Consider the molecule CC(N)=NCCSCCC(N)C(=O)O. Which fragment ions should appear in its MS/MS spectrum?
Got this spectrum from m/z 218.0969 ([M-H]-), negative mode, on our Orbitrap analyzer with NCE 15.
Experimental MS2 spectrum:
S (30-100%) | 117.049
M (5-30%) | 57.045 218.096
